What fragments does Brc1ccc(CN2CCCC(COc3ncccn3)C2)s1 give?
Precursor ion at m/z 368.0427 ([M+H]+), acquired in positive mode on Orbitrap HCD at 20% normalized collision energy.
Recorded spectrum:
strong (>30%): 98.096 [C6H12N+] 174.921 [C5H4BrS+] 272.010 [C11H15BrNS+]
medium (5-30%): 96.081 [C6H10N+] 270.954 368.042 [C15H19BrN3OS+]
weak (<5%): 288.117 [C15H18N3OS+]
